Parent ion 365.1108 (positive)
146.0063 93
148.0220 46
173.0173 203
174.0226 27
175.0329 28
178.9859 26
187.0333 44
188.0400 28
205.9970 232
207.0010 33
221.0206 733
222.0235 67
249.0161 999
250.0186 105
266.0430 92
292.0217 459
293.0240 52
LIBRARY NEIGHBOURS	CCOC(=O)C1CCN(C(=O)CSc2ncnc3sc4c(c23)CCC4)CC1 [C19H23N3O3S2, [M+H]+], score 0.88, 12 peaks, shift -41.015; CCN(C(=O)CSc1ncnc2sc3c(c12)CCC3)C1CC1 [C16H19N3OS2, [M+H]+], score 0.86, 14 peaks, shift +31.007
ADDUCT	[M+H]+
CANDIDATE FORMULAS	C16H20N4O2S2 (+2.1 ppm), C10H25N2O8PS (-9.3 ppm), C11H25ClN2O7S (-9.8 ppm), C13H21ClF4N2OS (+9.9 ppm); 131 CHNOPSFCl formulas within 10 ppm
FORMULA	C16H20N4O2S2
PRECURSOR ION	C16H21N4O2S2+
FRAGMENTS	292.0217 C12H10N3O2S2+; 249.0161 C11H9N2OS2+; 221.0206 C10H9N2S2+; 205.9970 C9H6N2S2+; 173.0173 C9H5N2S+
GROUPS	amide; imide; urea; thioether; thiophene; pyrimidine
SMILES	s1c2c(c3c(SCC(=O)NC(=O)NC(C)(C)C)ncnc13)CCC2
INSTRUMENT	Bruker timsTOF Pro 2
COLLISION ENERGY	stepped 20/40/60 eV
CCS	188.7
